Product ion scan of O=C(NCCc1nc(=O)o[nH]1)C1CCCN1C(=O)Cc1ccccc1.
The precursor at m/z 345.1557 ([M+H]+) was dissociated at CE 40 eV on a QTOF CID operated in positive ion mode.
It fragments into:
30-100%: 91.054 70.065. 5-30%: 92.058.
CCS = 176.6
